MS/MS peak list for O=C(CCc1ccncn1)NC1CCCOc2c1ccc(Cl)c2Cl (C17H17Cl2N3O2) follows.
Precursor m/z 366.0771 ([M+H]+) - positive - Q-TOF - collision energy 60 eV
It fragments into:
Ion m/z: 80.0498; 107.0609; 111.0002; 115.0547; 116.0622; 117.0702; 127.0548; 135.0557; 144.0577; 145.0654; 151.0314; 158.9768; 165.0106; 174.9717; 179.0262; 180.0341
Height: 4; 83; 4; 16; 11; 7; 13; 11; 11; 100; 10; 28; 7; 20; 9; 26
